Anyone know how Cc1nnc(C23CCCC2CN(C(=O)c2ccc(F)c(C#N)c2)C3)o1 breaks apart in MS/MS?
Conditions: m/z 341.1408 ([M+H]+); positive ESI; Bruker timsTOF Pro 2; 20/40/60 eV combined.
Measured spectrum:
[100.0188, 9]
[108.0813, 2]
[120.0252, 26]
[148.0221, 100]
[192.1143, 4]
[341.1429, 88]
